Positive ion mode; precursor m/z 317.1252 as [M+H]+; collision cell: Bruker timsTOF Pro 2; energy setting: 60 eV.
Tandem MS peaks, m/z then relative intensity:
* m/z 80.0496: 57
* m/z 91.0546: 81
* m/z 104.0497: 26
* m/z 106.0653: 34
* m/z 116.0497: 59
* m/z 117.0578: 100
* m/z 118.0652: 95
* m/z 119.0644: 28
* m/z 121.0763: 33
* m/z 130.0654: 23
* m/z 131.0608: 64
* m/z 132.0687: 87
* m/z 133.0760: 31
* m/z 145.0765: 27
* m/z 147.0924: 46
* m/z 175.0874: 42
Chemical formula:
C15H16N4O4
Name:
3-methoxy-N-[(2S,3R)-1-methyl-5-oxo-2-(pyridin-3-yl)pyrrolidin-3-yl]-1,2-oxazole-5-carboxamide
What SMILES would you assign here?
COc1cc(C(=O)NC2CC(=O)N(C)C2c2cccnc2)on1
